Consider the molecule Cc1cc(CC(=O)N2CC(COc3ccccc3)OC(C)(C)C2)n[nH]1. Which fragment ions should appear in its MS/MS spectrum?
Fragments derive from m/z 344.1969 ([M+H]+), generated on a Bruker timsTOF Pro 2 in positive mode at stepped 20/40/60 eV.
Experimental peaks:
95.0613 = 53, 105.0706 = 8, 123.0561 = 7, 133.0660 = 14, 149.1083 = 6, 204.1391 = 7, 222.1497 = 33, 272.1403 = 6, 326.1872 = 62, 344.1978 = 100
